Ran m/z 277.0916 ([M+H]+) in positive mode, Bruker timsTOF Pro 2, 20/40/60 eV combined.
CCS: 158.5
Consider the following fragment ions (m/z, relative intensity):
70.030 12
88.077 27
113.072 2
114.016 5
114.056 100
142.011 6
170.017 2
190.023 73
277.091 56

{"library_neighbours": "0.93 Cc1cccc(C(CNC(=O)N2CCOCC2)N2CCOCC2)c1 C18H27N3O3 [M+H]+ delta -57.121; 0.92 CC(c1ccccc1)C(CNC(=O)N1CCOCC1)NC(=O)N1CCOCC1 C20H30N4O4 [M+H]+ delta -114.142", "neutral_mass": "276.0834", "formula": "C10H11F3N4O2", "smiles": "O=C(Nc1ccc(C(F)(F)F)nn1)N1CCOCC1"}
